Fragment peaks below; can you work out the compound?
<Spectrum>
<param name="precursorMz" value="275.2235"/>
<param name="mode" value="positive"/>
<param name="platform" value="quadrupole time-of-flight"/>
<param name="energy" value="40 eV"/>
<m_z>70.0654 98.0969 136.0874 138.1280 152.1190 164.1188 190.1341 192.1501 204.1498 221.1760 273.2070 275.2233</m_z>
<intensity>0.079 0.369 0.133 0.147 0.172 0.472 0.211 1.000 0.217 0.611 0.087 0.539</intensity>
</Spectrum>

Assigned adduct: [M+H]+. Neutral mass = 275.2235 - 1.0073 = 274.2162 Da.
Candidate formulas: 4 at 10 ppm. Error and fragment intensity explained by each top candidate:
C16H26N4 +1.7 ppm, 100%
C13H27FN4O -2.4 ppm, 17%
C15H30O4 +6.6 ppm, 20%
C16H26N4 explains m/z 98.0969 as C6H12N+, a fragment for which C15H30O4 has no subformula.
The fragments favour C16H26N4 (+1.7 ppm; RDBE 6).
Fragments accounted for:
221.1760 C12H21N4+, loss of C4H6
204.1498 C12H18N3+, loss of C4H9N
192.1501 C11H18N3+, loss of C5H9N
164.1188 C9H14N3+, loss of C7H13N
98.0969 C6H12N+, loss of C10H15N3
Formula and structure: C16H26N4; C1CCc2nnc(C3CCCN(CC4CC4)C3)n2CC1
